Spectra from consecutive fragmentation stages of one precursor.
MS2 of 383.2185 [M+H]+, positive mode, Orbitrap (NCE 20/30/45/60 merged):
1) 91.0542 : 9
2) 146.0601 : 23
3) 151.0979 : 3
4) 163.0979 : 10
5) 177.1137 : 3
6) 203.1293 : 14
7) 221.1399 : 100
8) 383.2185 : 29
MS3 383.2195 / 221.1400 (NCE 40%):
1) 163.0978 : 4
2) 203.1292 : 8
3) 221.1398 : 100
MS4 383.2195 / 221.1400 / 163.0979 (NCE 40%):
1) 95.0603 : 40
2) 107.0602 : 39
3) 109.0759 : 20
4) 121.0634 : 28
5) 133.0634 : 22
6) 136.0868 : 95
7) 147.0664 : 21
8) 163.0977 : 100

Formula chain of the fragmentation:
C20H27N6O2+, minus C9H10N2O gives C11H17N4O+, minus C3H6O gives C8H11N4+
formula: C20H26N6O2
smiles: COc1ccc(CNCC2CC(O)CN2c2cc(N(C)C)ncn2)cc1C#N
